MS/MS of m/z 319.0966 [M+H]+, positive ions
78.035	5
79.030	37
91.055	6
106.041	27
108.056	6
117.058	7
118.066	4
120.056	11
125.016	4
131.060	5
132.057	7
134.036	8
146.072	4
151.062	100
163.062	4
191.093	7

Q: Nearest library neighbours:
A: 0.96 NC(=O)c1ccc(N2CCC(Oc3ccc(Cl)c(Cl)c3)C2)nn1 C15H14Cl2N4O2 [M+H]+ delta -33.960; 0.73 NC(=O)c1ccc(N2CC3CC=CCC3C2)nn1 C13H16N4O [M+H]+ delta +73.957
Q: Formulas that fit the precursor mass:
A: C11H24FO3PS2 (+1.5 ppm), C15H15ClN4O2 (+3.0 ppm), C15H23ClOS2 (+4.5 ppm), C10H15ClF4N4O (+7.1 ppm); 74 CHNOPSFCl formulas within 10 ppm
Q: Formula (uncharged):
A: C15H15ClN4O2
Q: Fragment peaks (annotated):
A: 191.093 C9H11N4O+, 151.062 C6H7N4O+, 134.036 C6H4N3O+, 131.060 C8H7N2+, 120.056 C6H6N3+, 108.056 C5H6N3+, 91.055 C7H7+, 79.030 C4H3N2+
Q: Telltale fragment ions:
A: 125.016 = chlorobenzyl
Q: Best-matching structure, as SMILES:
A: NC(=O)c1ccc(N2CCC(Oc3cccc(Cl)c3)C2)nn1
Q: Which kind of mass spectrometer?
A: Bruker timsTOF Pro 2
Q: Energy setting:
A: 60 eV
